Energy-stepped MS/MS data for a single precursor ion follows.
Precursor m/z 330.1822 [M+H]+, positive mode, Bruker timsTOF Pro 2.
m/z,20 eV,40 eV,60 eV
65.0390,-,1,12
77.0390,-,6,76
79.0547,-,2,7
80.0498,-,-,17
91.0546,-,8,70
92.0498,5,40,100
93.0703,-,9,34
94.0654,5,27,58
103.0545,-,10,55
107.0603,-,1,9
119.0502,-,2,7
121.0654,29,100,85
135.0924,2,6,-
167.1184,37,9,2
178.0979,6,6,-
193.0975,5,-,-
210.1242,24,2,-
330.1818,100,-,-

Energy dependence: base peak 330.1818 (C18H24N3O3+) at low CE -> 92.0498 (C6H6N+) at high CE.
fragments: 210.1242 C10H16N3O2+, 167.1184 C9H15N2O+, 121.0654 C8H9O+, 103.0545 C8H7+, 94.0654 C6H8N+, 93.0703 C7H9+, 92.0498 C6H6N+, 91.0546 C7H7+
formula: C18H23N3O3
smiles: COCCN(Cc1cccnc1)C(=O)NC1CCCc2occc21
